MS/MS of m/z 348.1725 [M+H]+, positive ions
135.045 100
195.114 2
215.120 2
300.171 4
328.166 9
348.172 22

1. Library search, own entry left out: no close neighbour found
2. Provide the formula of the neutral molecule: C18H22FN3O3
3. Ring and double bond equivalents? 9
4. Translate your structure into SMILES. FC(C)(C)C(=O)N1CCC(c2noc(-c3ccccc3OC)n2)CC1
5. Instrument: Bruker timsTOF Pro 2
6. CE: 20 eV
7. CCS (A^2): 172.9
